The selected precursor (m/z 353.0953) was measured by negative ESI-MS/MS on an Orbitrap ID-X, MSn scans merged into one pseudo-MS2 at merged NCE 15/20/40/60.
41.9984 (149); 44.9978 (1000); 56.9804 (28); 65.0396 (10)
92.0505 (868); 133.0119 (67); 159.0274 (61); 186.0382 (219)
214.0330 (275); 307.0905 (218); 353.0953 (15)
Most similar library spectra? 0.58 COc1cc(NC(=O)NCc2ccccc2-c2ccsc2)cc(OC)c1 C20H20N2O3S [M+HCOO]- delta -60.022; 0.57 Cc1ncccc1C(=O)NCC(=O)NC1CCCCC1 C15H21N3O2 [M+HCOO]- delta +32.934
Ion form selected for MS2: [M+HCOO]-
What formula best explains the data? C18H16N2OS
Neutral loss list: CH2O2 (formic acid from the adduct) to 307.0905
Functional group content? urea; benzene ring; thiophene
Structure, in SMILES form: O=C(NCc1ccccc1-c1ccsc1)Nc1ccccc1
